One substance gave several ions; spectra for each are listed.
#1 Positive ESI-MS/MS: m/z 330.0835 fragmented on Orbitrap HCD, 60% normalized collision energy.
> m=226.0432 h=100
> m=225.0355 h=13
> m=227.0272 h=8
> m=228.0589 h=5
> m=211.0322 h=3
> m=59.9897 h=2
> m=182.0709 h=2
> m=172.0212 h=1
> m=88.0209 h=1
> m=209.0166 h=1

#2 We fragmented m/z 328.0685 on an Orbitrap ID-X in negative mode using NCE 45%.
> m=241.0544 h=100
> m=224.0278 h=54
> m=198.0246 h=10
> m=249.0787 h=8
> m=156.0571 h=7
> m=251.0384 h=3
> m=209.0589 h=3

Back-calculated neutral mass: 329.0762 from 330.0835 as [M+H]+; 329.0758 from 328.0685 as [M-H]-.
Formula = C15H15N5S2
Fragments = from the [M-H]- precursor, 241.0544 C12H9N4S-, 224.0278 C12H6N3S-
Smiles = S=C(NCC)NNc1ncnc2scc(-c3ccccc3)c12
